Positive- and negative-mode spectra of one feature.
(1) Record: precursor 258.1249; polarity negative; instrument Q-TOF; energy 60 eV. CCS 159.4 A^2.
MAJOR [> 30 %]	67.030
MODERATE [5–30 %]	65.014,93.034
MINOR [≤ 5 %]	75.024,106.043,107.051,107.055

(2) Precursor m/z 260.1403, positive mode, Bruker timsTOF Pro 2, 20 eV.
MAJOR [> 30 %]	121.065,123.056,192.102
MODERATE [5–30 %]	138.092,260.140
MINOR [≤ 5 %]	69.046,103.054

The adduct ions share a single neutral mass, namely 259.1322 from 258.1249 as [M-H]-, 259.1330 from 260.1403 as [M+H]+.
Q: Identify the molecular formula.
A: C14H17N3O2
Q: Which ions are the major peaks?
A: from the [M-H]- precursor, 93.034 C6H5O-; 67.030 C3H3N2-; 65.014 C3HN2-
Q: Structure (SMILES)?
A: O=C(CCn1cccn1)NCCc1ccc(O)cc1
